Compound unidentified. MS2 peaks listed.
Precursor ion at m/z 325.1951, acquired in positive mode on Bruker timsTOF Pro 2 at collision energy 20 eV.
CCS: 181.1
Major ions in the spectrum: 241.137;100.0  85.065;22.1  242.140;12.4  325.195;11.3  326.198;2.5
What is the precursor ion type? [M+H]+
Based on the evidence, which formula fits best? C17H28N2O2S
Structure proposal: CCc1csc(C2CCCN(CCOC3CCCCO3)C2)n1
